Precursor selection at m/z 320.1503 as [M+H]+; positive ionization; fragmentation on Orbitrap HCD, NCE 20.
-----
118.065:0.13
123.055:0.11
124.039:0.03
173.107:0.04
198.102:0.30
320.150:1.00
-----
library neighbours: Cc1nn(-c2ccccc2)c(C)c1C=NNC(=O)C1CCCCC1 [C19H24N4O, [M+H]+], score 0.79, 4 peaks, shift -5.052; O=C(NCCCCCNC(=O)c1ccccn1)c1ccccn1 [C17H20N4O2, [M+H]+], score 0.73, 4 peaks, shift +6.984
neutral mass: 319.1433
formula: C18H17N5O
smiles: Cc1nn(-c2ccccc2)c(C)c1C=NNC(=O)c1ccccn1
